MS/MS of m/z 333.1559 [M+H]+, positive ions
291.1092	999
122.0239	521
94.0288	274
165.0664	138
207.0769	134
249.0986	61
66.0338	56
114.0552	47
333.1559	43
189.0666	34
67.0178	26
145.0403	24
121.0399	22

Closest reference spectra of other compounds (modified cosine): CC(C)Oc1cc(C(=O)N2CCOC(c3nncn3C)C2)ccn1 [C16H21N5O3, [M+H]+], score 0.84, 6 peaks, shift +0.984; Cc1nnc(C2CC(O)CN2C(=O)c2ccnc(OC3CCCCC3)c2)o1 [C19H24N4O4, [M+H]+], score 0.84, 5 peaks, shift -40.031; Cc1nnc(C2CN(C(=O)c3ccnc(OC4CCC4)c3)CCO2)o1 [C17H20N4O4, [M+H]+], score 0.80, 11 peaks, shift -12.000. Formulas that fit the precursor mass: C16H20N4O4 (+0.5 ppm), C14H28ClF2O2P (+0.8 ppm), C12H24F3N2O3P (+2.9 ppm), C14H19F3N4O2 (+7.9 ppm), C13H24N4O4S (-9.6 ppm); 49 CHNOPSFCl formulas within 10 ppm. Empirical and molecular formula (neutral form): C16H20N4O4. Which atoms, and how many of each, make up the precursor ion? C16H21N4O4+. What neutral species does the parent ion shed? C3H6 (propene) to 291.1092. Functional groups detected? amide; pyridine; morpholine. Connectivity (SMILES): Cc1nnc(C2CN(C(=O)c3ccnc(OC(C)C)c3)CCO2)o1. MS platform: Bruker timsTOF Pro 2. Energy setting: 20/40/60 eV combined. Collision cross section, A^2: 176.6.
